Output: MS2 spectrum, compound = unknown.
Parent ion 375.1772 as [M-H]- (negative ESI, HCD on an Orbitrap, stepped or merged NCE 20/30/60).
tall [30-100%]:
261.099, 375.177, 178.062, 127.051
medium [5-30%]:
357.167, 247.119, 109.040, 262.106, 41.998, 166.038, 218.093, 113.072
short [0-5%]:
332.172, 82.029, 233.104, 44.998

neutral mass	376.1859
fragments	261.099 C12H13N4O3-; 178.062 C8H8N3O2-; 127.051 C5H7N2O2-
formula	C17H24N6O4
rdbe	9
groups	amide; lactam; pyrrolidine; imidazole
smiles	Cn1cncc1CC(NC(=O)C1CCC(=O)N1)C(=O)N1CCCC1C(N)=O
